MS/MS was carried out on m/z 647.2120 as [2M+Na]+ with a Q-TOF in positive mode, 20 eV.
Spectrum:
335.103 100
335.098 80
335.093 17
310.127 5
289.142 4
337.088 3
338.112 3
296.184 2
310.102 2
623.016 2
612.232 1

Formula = C17H16N2O4
